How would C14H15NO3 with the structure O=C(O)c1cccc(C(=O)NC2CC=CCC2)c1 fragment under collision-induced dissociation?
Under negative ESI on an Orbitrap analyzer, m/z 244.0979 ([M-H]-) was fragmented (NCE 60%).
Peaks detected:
dominant: 41.9981 119.0497 146.0604
